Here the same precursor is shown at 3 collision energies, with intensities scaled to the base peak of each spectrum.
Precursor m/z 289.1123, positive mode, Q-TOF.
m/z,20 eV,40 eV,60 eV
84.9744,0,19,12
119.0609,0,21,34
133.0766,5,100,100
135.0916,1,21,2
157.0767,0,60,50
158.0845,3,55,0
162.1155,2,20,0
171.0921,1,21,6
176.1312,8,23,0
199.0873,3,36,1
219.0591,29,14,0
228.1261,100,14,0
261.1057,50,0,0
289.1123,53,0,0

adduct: [M+H]+
formula: C14H16N4OS
smiles: CC1CN(C)c2ccccc2N(C(=O)c2csnn2)C1
name: 1,3-dimethyl-5-(1,2,3-thiadiazole-4-carbonyl)-2,3,4,5-tetrahydro-1H-1,5-benzodiazepine
